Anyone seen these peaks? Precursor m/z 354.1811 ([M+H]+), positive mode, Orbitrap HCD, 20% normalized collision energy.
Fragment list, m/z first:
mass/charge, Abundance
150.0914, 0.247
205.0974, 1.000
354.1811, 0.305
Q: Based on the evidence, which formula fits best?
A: C20H23N3O3
Q: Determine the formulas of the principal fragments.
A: 205.0974 C11H13N2O2+; 150.0914 C9H12NO+
Q: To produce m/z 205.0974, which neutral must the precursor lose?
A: C9H11NO
Q: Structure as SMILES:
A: COc1ccc(C)cc1N1CC(C(=O)NCc2cccc(C)n2)CC1=O
